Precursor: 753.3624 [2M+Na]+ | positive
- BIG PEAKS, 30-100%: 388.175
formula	C20H23N5O2
instrument	Bruker timsTOF Pro 2
collision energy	40 eV
ccs	265.5
